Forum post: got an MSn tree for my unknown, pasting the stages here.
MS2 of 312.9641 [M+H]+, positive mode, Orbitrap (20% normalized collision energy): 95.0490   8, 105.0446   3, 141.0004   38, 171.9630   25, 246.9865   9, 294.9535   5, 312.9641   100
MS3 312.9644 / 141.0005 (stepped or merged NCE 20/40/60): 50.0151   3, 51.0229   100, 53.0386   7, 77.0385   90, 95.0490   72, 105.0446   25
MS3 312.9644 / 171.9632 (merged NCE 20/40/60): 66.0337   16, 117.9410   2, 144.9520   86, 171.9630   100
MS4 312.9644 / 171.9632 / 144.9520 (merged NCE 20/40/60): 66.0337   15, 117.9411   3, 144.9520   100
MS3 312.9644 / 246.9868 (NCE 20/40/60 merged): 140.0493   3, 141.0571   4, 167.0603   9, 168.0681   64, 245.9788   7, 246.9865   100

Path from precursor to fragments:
C11H10BrN2O2S+, minus C5H5BrN2 gives C6H5O2S+
C11H10BrN2O2S+, minus C6H5O2S gives C5H5BrN2+, minus CHN gives C4H4BrN+
Q: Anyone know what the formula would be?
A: C11H9BrN2O2S
Q: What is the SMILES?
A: O=S(=O)(Nc1ccc(Br)cn1)c1ccccc1
Q: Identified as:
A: N-(5-bromopyridin-2-yl)benzenesulfonamide
